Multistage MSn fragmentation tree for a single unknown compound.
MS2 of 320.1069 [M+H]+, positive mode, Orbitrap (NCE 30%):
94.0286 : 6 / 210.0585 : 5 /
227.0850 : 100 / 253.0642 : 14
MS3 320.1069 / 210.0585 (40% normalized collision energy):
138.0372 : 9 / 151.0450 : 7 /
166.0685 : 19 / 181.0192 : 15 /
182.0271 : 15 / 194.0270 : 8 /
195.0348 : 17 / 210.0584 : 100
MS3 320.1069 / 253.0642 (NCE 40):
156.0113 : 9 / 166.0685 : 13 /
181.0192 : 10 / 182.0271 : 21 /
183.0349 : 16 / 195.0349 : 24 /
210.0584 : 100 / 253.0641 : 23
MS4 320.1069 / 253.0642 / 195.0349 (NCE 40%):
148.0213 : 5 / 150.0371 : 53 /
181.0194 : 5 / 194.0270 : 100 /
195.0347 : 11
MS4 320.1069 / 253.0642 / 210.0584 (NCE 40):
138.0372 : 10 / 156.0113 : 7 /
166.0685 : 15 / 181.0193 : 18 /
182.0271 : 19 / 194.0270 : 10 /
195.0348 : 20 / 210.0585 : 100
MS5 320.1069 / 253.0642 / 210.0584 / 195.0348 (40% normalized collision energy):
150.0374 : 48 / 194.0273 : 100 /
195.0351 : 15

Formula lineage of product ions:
C15H18N3O3S+, minus C5H6N2O gives C10H12NO2S+
C15H18N3O3S+, minus C4H5N gives C11H13N2O3S+, minus C2H4NO gives C9H9NO2S+
C15H18N3O3S+, minus C4H5N gives C11H13N2O3S+, minus CHNO gives C10H12NO2S+, minus CH3 gives C9H9NO2S+
Q: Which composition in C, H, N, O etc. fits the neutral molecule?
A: C15H17N3O3S
Q: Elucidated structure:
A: Cc1nc(C2CCN(C(=O)c3ccc[nH]3)CC2)sc1C(=O)O
